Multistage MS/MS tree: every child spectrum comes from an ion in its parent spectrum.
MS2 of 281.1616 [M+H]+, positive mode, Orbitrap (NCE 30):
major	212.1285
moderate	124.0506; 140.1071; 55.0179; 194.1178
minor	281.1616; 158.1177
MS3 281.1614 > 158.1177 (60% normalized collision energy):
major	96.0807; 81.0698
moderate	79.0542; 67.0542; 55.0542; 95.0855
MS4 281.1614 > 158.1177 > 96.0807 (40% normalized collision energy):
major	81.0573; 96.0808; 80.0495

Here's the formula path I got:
C13H21N4O3+ -(C5H5N3O)-> C8H16NO2+ -(C2H6O2)-> C6H10N+
1. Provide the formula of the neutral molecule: C13H20N4O3
2. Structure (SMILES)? O=C(O)CCC1CCCN(C(=O)CCn2cncn2)C1
